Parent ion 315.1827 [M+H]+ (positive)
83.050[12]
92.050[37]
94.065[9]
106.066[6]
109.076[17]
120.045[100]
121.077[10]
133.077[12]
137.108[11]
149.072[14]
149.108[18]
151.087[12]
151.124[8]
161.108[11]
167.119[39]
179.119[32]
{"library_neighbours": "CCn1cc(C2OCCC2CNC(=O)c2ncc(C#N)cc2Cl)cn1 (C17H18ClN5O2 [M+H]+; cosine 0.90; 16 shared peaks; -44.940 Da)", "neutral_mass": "314.1743", "formula": "C17H22N4O2", "fragments": "179.119 C10H15N2O+, 167.119 C9H15N2O+, 149.108 C9H13N2+, 120.045 C7H6NO+, 92.050 C6H6N+", "rdbe": "9", "smiles": "CCn1cc(C2OCCC2CNC(=O)c2cccnc2C)cn1", "instrument": "Bruker timsTOF Pro 2", "collision_energy": "40 eV", "ccs": "178.0"}
